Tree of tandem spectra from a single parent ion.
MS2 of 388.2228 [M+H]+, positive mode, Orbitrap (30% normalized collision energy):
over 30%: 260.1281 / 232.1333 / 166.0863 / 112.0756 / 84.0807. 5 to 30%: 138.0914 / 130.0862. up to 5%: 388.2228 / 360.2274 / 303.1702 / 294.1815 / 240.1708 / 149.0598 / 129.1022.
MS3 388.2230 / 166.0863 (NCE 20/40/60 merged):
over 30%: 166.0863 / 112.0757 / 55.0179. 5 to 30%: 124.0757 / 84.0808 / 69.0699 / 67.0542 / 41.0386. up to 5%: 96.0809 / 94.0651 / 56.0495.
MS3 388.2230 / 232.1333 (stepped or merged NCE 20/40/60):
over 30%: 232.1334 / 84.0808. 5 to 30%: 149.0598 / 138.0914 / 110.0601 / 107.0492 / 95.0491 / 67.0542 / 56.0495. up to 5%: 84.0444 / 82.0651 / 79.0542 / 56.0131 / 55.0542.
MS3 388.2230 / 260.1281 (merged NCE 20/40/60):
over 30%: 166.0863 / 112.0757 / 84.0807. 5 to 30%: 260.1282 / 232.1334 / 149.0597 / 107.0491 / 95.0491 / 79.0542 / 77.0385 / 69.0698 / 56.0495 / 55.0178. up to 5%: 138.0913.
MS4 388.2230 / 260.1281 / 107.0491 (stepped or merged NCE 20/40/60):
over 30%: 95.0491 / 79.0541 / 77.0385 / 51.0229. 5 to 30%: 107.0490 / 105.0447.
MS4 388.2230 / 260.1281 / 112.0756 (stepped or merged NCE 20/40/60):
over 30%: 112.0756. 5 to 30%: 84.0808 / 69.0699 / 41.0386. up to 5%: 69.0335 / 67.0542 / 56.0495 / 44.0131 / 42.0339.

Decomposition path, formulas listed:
C21H30N3O4+, minus C12H18N2O2 gives C9H12NO2+
C21H30N3O4+, minus C7H12N2O2 gives C14H18NO2+
C21H30N3O4+, minus C6H12N2O gives C15H18NO3+, minus C8H11NO2 gives C7H7O+
C21H30N3O4+, minus C6H12N2O gives C15H18NO3+, minus C9H8O2 gives C6H10NO+
- Assigned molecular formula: C21H29N3O4
- Compound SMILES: CC1(C)C(=O)NCCN1C(=O)C1CCCN(C(=O)CCOc2ccccc2)C1
